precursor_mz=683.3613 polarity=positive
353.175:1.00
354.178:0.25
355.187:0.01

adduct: [2M+Na]+
neutral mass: 330.1856
formula: C18H23FN4O
fragments: 353.175 C18H23FN4NaO+
instrument: Bruker timsTOF Pro 2
collision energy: stepped 20/40/60 eV
ccs: 246.7
